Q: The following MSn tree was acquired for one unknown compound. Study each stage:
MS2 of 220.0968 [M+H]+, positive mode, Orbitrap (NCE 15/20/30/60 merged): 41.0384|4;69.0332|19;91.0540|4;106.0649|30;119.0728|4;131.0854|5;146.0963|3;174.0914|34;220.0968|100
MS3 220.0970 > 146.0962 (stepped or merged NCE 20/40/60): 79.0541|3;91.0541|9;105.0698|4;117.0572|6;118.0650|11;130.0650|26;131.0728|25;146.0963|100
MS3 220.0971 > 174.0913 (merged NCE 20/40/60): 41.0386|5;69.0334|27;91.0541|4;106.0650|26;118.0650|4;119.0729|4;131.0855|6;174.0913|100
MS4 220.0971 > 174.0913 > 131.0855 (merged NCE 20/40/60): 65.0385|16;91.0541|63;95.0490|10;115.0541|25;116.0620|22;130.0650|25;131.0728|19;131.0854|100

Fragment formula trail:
C12H14NO3+ -(C2H2O3)-> C10H12N+
C12H14NO3+ -(CH2O2)-> C11H12NO+ -(CHNO)-> C10H11+
{"formula": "C12H13NO3", "smiles": "OC(=O)Cc1ccc(N2CCCC2=O)cc1"}
